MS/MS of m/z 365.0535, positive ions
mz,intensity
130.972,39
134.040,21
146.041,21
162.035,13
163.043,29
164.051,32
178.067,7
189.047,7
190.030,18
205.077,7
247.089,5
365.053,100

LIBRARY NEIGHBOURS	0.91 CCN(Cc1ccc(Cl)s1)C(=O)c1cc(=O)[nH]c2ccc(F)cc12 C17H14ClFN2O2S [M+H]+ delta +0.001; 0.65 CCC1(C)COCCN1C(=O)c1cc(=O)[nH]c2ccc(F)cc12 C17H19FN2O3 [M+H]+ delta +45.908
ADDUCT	[M+H]+
NEUTRAL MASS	364.0449
FORMULA	C17H14ClFN2O2S
FRAGMENTS	247.089 C13H12FN2O2+, 205.077 C11H10FN2O+, 190.030 C10H5FNO2+, 164.051 C9H7FNO+, 162.035 C9H5FNO+, 146.041 C9H5FN+, 134.040 C8H5FN+, 130.972 C5H4ClS+
SMILES	CCN(Cc1ccc(Cl)s1)C(=O)c1cc(=O)[nH]c2cc(F)ccc12
NAME	N-[(5-chlorothiophen-2-yl)methyl]-N-ethyl-7-fluoro-2-oxo-1,2-dihydroquinoline-4-carboxamide
INSTRUMENT	Bruker timsTOF Pro 2
COLLISION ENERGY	20/40/60 eV combined
CCS	181.0
